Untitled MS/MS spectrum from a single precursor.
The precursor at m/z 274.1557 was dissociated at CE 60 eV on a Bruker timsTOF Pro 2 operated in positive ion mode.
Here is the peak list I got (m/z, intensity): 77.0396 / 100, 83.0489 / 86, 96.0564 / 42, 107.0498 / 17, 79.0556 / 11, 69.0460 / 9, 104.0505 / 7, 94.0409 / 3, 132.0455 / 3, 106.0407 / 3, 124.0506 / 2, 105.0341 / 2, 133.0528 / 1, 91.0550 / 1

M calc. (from [M+H]+): 274.1557 - 1.0073 = 273.1484 Da
Of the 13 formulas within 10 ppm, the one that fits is C15H19N3O2 (+2.6 ppm, RDBE 8).
Assigned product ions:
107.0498 C7H7O+, loss of C8H13N3O
104.0505 C7H6N+, loss of C8H14N2O2
96.0564 C4H6N3+, loss of C11H14O2
94.0409 C4H4N3+, loss of C11H16O2
79.0556 C6H7+, loss of C9H13N3O2
77.0396 C6H5+, loss of C9H15N3O2; phenyl
69.0460 C3H5N2+, loss of C12H15NO2
Parts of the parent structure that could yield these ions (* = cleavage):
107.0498 *COc1ccccc1
79.0556 *c1ccccc1
77.0396 *c1ccccc1
69.0460 *c1ccnn1*
The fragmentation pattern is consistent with c1cc(NC(=O)COc2ccccc2)n(C(C)CC)n1, formula C15H19N3O2.
